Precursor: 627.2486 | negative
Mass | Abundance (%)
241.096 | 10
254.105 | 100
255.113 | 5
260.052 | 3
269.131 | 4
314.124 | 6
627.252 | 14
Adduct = [2M-H]-
Formula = C17H18N2O4
Fragments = 269.131 C16H17N2O2-; 255.113 C15H15N2O2-; 241.096 C14H13N2O2-
Groups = carboxylic acid; phenol; methoxy; benzene ring; pyrimidine
Smiles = COc1ccc(C=Cc2ncc(C(=O)O)c(C(C)C)n2)cc1O
Instrument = Bruker timsTOF Pro 2
Collision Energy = 20/40/60 eV combined
Ccs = 252.3
